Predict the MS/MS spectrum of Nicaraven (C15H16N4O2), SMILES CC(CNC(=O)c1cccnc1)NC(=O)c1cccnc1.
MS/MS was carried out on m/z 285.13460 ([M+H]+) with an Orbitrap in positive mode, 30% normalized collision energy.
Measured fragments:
58.06488 14 C3H8N+
78.03360 4 C5H4N+
106.02847 100 C6H4NO+
162.10255 53 C9H12N3+
163.08662 67 C9H11N2O+
285.13586 7 C15H17N4O2+
